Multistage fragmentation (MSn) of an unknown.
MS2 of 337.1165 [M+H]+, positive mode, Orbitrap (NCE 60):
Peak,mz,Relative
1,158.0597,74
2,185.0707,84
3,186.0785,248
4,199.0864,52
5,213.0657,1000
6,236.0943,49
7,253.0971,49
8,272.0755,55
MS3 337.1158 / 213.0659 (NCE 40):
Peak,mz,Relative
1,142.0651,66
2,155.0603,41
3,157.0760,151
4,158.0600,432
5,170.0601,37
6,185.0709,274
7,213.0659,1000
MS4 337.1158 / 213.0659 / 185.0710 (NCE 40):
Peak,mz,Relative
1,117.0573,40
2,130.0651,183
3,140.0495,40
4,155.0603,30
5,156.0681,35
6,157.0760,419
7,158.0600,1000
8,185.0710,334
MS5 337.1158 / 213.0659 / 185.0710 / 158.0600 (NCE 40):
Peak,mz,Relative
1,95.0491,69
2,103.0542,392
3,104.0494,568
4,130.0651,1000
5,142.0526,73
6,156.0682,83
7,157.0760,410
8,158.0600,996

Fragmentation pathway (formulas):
C17H16F3N2O2+, minus C5H7F3 gives C12H9N2O2+, minus CO gives C11H9N2O+, minus CHN gives C10H8NO+
1. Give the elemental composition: C17H15F3N2O2
2. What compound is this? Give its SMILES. COc1ccc(-c2cccnc2)cc1NC(=O)C1(C(F)(F)F)CC1
